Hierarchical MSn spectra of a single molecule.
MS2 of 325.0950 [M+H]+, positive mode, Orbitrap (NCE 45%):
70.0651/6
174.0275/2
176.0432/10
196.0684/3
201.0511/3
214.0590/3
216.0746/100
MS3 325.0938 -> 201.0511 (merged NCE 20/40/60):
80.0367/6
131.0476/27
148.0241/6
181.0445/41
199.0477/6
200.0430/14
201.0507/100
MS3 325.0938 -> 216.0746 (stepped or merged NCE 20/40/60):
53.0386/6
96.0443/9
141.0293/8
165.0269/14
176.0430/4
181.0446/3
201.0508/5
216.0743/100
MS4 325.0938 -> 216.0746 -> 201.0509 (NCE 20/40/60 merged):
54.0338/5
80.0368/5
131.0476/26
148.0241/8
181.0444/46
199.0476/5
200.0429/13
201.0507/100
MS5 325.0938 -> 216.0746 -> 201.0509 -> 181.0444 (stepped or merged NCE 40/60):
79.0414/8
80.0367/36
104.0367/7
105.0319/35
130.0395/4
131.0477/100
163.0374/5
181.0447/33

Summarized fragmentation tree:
C11H16F3N4O2S+ -(C2H7NO2S)-> C9H9F3N3+ -(CH3)-> C8H6F3N3+ -(FH)-> C8H5F2N3+
Q: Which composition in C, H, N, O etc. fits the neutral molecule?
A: C11H15F3N4O2S
Q: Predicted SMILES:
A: CN(C1CCN(c2nccc(C(F)(F)F)n2)C1)S(C)(=O)=O
